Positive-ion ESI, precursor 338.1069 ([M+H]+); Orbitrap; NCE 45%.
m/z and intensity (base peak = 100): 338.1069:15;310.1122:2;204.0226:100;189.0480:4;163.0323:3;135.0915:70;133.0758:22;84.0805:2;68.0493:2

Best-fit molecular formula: C17H15N5OS. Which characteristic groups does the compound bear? amide, pyridine, thiazole, pyrimidine. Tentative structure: Cc1cc(C(=O)Nc2nc(-c3cccnc3)cs2)nc(C2CC2)n1.
